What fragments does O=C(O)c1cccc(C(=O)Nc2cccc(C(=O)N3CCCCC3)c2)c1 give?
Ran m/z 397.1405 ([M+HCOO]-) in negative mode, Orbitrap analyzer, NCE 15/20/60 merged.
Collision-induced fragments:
strong (>30%): 351.1352
medium (5-30%): 307.1455 305.1297 92.0508 41.9985
weak (<5%): 251.0830 229.0984 224.0720 201.1036 199.0879 196.0770 120.0458
